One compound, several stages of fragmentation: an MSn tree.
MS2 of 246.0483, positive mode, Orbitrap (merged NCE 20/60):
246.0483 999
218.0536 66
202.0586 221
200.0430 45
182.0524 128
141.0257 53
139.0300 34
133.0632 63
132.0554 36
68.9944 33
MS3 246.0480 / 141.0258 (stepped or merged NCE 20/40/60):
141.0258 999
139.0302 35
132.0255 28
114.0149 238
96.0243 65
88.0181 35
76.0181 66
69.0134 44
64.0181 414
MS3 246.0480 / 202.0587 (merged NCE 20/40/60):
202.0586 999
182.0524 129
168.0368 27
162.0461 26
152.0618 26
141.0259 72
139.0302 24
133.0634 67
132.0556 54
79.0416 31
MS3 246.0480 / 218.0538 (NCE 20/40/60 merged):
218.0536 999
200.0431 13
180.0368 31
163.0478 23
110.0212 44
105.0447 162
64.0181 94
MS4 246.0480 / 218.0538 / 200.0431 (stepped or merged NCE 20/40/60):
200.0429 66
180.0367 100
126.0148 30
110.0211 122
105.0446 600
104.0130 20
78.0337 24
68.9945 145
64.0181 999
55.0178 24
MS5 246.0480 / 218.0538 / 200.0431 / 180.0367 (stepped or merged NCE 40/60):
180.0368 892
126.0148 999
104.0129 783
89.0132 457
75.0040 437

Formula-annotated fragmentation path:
C9H7F3N3O2+, minus CO2 gives C8H7F3N3+
C9H7F3N3O2+, minus CO gives C8H7F3N3O+, minus H2O gives C8H5F3N3+, minus FH gives C8H4F2N3+
Adduct	[M+H]+
Formula	C9H6F3N3O2
Smiles	Cn1c(C(F)(F)F)nc2cncc(C(=O)O)c21
